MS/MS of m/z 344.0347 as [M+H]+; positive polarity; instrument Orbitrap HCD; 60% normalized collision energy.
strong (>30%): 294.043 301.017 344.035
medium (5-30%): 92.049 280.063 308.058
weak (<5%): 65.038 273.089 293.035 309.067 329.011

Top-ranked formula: C17H11Cl2N3O
Substructures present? benzene ring, pyridine, imidazole, aryl chloride
Can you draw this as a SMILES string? Cn1c(=O)c(-c2nc3ccccc3[nH]2)c(Cl)c2cc(Cl)ccc21
